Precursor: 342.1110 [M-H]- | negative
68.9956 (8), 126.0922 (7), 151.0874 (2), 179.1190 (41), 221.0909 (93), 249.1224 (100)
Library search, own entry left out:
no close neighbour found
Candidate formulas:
C15H22NO6P (-0.6 ppm), C12H18ClF4N5 (-1.2 ppm), C12H20F3N3O3S (+1.5 ppm), C17H17N3O5 (+4.2 ppm), C9H16F3N7O4 (-9.6 ppm); 67 CHNOPSFCl formulas within 10 ppm
What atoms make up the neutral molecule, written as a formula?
C12H20F3N3O3S
Annotated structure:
C1CN(S(=O)(=O)NC)CCC1C(=O)NC1(C(F)(F)F)CCC1
MS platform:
Bruker timsTOF Pro 2
Which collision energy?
40 eV
Collision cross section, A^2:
178.7
